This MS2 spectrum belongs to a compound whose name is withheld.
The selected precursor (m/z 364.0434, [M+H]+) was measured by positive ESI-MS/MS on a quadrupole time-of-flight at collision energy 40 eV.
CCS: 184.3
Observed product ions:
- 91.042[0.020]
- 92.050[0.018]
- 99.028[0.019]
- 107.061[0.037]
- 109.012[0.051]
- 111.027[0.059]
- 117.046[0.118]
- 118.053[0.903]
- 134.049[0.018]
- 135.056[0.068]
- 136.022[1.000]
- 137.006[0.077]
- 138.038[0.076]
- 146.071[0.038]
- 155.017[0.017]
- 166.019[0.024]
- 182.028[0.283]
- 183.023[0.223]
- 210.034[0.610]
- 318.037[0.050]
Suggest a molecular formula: C15H13N3O4S2
Give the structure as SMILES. Cc1ncc(S(=O)(=O)N2CCc3sccc3C2C(=O)O)cc1C#N
What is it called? 5-[(5-cyano-6-methylpyridin-3-yl)sulfonyl]-4H,5H,6H,7H-thieno[3,2-c]pyridine-4-carboxylic acid
